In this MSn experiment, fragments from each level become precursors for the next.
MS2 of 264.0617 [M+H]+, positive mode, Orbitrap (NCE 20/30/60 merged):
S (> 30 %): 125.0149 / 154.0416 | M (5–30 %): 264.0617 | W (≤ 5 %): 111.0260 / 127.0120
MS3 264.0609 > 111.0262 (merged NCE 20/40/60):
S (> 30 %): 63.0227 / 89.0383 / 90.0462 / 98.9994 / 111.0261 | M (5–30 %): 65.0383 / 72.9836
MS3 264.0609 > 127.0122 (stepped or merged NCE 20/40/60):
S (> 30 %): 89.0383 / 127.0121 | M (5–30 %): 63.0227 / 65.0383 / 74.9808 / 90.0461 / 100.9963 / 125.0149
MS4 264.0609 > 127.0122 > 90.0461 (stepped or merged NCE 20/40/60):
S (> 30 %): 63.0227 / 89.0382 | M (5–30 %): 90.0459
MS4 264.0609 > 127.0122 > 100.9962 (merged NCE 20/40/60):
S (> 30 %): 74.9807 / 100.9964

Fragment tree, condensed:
C14H15ClNS+ -(C8H8ClN)-> C6H7S+
Q: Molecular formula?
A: C14H14ClNS
Q: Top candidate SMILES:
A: Clc1ccccc1CN1CCc2sccc2C1
Q: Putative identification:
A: ticlopidine
